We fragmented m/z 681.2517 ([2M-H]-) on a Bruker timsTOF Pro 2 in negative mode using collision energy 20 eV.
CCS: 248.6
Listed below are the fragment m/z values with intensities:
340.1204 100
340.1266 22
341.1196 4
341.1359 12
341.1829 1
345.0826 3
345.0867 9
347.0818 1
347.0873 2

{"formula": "C16H23NO5S", "precursor_ion": "C32H45N2O10S2-"}
